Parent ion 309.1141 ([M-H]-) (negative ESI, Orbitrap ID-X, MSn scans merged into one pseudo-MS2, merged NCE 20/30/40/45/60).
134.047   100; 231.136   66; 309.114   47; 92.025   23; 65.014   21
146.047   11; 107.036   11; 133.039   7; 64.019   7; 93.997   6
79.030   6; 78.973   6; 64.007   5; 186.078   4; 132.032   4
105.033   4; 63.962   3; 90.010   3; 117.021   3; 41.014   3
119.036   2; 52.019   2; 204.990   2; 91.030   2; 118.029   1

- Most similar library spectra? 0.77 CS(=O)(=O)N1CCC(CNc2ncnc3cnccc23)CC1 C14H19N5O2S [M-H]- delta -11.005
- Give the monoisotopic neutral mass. 310.1212
- Which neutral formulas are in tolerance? C12H24ClN2O3P (+0.2 ppm), C12H18N6O2S (+0.6 ppm), C7H18F4N6OS (+4.8 ppm); 21 CHNOPSFCl formulas within 5 ppm
- Provide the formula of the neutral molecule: C12H18N6O2S
- Product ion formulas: 231.136 C11H15N6-; 146.047 C6H4N5-; 134.047 C5H4N5-; 133.039 C5H3N5-; 93.997 CH4NO2S-
- What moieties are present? sulfonamide, piperidine, pyrazole, pyrimidine
- Putative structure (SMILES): CS(=O)(=O)N1CCC(CNc2ncnc3[nH]ncc23)CC1
